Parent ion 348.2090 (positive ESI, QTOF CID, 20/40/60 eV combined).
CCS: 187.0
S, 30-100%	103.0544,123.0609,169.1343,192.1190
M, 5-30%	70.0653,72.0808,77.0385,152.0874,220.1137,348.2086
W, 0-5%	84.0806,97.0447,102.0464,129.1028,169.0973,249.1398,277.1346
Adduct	[M+H]+
Formula	C19H26FN3O2
Precursor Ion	C19H27FN3O2+
Smiles	O=C(CN(CCc1ccc(F)cc1)C1CC1)NCC(=O)N1CCCC1
